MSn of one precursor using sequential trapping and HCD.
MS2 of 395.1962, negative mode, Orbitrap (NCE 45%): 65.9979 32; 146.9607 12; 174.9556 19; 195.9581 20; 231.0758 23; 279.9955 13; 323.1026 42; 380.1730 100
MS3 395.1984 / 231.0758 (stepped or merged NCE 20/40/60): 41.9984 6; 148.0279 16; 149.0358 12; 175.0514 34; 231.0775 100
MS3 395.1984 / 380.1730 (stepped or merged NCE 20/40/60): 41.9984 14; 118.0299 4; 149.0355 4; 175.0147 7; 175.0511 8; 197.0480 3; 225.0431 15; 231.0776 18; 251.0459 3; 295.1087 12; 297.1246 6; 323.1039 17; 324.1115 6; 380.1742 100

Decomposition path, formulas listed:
C23H27N2O4-, minus C11H16O gives C12H11N2O3-
C23H27N2O4-, minus CH3 gives C22H24N2O4-
ADDUCT	[M-H]-
FORMULA	C23H28N2O4
SMILES	CCCCOc1ccc(C(=O)Nc2ccc(OC)c(N3CCCCC3=O)c2)cc1
